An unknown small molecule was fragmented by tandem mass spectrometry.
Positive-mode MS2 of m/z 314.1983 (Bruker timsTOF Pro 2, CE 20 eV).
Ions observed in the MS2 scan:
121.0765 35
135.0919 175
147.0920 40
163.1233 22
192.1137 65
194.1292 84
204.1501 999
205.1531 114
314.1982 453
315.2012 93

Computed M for [M+H]+: 314.1983 - 1.0073 = 313.1910
Considering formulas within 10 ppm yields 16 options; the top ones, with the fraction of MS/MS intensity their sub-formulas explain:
C14H24FN5O2 -1.2 ppm, 87%
C17H23N5O +2.4 ppm, 87%
C15H28N3O2P -2.8 ppm, 87%
Coverage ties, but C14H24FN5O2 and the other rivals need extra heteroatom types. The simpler C17H23N5O is right (+2.4 ppm; RDBE 9).
Fragment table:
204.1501 C12H18N3+, loss of C5H6N2O
194.1292 C10H16N3O+, loss of C7H8N2
192.1137 C10H14N3O+, loss of C7H10N2
147.0920 C9H11N2+, loss of C8H13N3O
135.0919 C8H11N2+, loss of C9H13N3O
Annotation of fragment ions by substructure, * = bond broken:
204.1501 *C(C)N1CCCN(c2ccccn2)CC1
The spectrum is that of 6-methyl-2-{1-[4-(pyridin-2-yl)-1,4-diazepan-1-yl]ethyl}pyrimidin-4-ol, C17H23N5O, SMILES Cc1cc(O)nc(C(C)N2CCCN(c3ccccn3)CC2)n1.
